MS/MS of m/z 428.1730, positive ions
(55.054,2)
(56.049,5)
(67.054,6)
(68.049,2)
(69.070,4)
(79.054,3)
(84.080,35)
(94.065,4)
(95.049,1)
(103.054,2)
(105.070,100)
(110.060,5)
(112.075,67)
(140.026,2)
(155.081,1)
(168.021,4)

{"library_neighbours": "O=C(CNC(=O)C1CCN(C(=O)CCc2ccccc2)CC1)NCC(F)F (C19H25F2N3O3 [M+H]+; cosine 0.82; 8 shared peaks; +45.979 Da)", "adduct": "[M+H]+", "neutral_mass": "427.1663", "formula": "C23H26ClN3O3", "fragments": "112.075 C6H10NO+, 105.070 C8H9+, 84.080 C5H10N+", "class": "Organoheterocyclic compounds / Benzoxazines", "groups": "amide, urea, benzene ring, piperidine, aryl chloride", "smiles": "N(C(=O)C1CCN(C(=O)N2CCOc3ccc(Cl)cc32)CC1)C(C)c1ccccc1", "name": "1-(6-CHLORO-3,4-DIHYDRO-2H-1,4-BENZOXAZINE-4-CARBONYL)-N-(1-PHENYLETHYL)PIPERIDINE-4-CARBOXAMIDE", "instrument": "Orbitrap ID-X", "collision_energy": "60% (normalized)"}
